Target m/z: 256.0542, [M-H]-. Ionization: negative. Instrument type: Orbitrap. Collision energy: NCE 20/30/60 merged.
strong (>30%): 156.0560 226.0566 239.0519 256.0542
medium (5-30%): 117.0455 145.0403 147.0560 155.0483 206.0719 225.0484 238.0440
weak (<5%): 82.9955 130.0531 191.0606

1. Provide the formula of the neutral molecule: C13H11N3OS
2. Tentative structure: ON=C(Cc1nc2ccccc2[nH]1)c1cccs1
3. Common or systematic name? (1Z)-2-(1H-benzimidazol-2-yl)-1-thien-2-ylethanone oxime
